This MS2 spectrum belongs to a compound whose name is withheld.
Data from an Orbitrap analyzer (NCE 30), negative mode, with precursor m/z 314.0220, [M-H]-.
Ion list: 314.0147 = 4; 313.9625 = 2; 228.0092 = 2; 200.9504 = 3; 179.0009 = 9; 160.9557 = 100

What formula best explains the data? C11H11Cl2N5O2. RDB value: 8. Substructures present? amide, benzene ring, aryl chloride. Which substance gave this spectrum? 2-(2,4-dichlorophenoxy)-N-(2-ethyl-2H-tetrazol-5-yl)acetamide. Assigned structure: CCn1nnc(NC(=O)COc2ccc(Cl)cc2Cl)n1.
